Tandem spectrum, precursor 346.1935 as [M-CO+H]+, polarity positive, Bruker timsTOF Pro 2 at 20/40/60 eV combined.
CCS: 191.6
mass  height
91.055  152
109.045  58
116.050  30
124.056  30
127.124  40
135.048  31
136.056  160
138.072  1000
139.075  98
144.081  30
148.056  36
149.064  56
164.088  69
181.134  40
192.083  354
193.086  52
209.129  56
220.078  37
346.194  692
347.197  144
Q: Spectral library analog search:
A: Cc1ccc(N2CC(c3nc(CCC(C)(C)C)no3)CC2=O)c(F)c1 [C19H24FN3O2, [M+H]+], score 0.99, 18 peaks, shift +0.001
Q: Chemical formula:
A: C20H24FN3O3
Q: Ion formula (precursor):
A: C19H25FN3O2+
Q: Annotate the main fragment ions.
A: 209.129 C11H17N2O2+; 192.083 C11H11FNO+; 164.088 C10H11FN+; 149.064 C9H8FN+; 138.072 C8H9FN+; 136.056 C8H7FN+; 109.045 C7H6F+; 91.055 C7H7+
Q: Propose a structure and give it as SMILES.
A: COc1ccc(CNC(=O)N2CCN(c3ccccc3F)CC2)cc1OC
